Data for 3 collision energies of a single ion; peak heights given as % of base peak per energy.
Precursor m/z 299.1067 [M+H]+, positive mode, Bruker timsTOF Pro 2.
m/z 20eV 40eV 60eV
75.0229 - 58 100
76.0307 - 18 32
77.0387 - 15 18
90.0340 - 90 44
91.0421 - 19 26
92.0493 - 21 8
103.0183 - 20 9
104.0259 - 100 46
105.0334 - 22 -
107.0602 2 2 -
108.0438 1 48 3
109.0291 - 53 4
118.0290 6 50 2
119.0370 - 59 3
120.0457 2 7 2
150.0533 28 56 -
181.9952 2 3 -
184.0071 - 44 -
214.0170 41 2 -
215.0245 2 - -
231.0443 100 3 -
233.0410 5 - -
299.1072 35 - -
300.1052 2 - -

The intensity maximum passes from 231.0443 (C8H11N2O4S+) at low energy to 75.0229 (C6H3+) at high energy.
Which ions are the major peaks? 231.0443 C8H11N2O4S+; 214.0170 C8H8NO4S+; 184.0071 C7H6NO3S+; 150.0533 C8H8NO2+; 119.0370 C7H5NO+; 118.0290 C7H4NO+; 108.0438 C6H6NO+; 105.0334 C7H5O+. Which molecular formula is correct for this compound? C13H18N2O4S. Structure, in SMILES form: CONC(=O)c1cccc(S(=O)(=O)NC2CCCC2)c1.
